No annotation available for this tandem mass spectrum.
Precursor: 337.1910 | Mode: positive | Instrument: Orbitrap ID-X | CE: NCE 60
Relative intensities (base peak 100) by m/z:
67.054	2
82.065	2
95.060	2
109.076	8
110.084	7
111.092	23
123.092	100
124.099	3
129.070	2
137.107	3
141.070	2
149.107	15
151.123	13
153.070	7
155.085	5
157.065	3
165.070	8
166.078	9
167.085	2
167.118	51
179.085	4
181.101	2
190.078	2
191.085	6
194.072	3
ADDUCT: [M+H]+
NEUTRAL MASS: 336.1838
PRECURSOR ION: C21H25N2O2+
FRAGMENTS: 167.118 C9H15N2O+, 123.092 C7H11N2+, 111.092 C6H11N2+
FORMULA: C21H24N2O2
GROUPS: alcohol, benzene ring, pyrazole
NAME: 3-(4-phenylphenoxy)-1-(3,4,5-trimethylpyrazolyl)propan-2-ol
SMILES: Cc1nn(CC(O)COc2ccc(-c3ccccc3)cc2)c(C)c1C
